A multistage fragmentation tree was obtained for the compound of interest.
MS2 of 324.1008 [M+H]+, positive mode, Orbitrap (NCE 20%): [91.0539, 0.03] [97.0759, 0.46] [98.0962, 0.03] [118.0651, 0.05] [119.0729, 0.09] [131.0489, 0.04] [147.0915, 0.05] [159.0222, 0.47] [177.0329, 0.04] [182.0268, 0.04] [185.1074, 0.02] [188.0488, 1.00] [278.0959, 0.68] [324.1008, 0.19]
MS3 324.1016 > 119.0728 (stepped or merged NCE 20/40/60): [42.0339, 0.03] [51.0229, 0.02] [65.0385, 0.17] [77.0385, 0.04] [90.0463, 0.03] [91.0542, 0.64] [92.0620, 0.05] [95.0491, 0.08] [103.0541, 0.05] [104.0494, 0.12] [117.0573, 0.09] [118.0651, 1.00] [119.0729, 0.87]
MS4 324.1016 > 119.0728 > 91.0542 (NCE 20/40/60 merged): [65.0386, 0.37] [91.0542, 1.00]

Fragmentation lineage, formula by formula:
C14H18N3O4S+ -(C6H9N2O4S)-> C8H9N+ -(CH2N)-> C7H7+
1. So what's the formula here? C14H17N3O4S
2. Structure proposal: Cc1cnn(C)c1S(=O)(=O)NCC(C(=O)O)c1ccccc1
